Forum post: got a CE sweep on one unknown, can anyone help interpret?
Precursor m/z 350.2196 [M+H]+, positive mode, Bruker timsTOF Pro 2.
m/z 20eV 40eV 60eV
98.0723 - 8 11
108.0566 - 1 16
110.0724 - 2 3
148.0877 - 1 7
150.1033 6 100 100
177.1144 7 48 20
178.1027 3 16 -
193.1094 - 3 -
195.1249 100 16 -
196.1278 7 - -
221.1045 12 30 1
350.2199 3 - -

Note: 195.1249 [C9H15N4O+] is the top peak at low CE, replaced by 150.1033 [C8H12N3+] once the energy is high.
fragments: 221.1045 C10H13N4O2+, 195.1249 C9H15N4O+, 177.1144 C9H13N4+, 150.1033 C8H12N3+, 108.0566 C5H6N3+, 98.0723 C4H8N3+
formula: C17H27N5O3
smiles: COCC1(CNC(=O)NC2CCCN(c3ccn(C)n3)C2=O)CCC1
